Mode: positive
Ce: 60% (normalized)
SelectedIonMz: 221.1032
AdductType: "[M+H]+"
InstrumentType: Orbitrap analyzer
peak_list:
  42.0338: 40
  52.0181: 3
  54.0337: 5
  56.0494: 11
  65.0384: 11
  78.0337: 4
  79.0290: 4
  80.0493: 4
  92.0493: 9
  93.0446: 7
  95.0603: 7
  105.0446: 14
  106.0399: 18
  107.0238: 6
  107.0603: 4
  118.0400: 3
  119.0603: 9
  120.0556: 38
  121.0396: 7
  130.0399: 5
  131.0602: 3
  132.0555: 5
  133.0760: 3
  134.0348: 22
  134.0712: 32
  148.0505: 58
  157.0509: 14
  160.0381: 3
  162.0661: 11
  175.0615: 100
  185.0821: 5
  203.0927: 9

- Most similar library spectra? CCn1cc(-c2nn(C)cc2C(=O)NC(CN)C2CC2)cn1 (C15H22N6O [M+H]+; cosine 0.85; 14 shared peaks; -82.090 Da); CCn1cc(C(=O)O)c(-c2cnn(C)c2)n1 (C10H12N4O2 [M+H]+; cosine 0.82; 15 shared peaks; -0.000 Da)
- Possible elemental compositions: C10H12N4O2 (-0.5 ppm), C10H20OS2 (+1.7 ppm), C5H13ClN8 (+3.4 ppm)
- Empirical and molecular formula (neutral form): C10H12N4O2
- SMILES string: CCn1cc(-c2nn(C)cc2C(=O)O)cn1
